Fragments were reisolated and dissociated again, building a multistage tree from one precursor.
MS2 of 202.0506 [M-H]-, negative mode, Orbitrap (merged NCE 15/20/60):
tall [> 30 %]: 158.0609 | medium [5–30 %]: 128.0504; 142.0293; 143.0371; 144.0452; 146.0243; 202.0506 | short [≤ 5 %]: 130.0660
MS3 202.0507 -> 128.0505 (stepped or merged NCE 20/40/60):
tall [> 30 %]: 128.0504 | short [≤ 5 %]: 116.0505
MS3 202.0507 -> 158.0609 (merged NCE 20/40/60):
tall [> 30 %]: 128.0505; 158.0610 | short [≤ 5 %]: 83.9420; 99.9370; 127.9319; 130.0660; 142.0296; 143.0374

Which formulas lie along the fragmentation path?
C11H8NO3- -(C2H2O3)-> C9H6N-
C11H8NO3- -(CO2)-> C10H8NO-
formula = C11H9NO3
smiles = c1(C(=O)O)ccnc2ccc(OC)cc12
name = Quininic acid
